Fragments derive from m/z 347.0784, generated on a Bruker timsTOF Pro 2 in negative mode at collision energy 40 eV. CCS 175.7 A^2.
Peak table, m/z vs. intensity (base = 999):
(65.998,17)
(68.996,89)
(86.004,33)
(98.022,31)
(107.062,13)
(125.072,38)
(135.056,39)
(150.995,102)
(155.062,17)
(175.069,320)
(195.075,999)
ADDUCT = [M-H]-
FORMULA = C15H16ClF3N2O2
GROUPS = amide, benzene ring, pyrrolidine, trifluoromethyl, aryl chloride
SMILES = c1(Cl)cccc(CC(=O)N2CCCC2C(=O)NCC(F)(F)F)c1
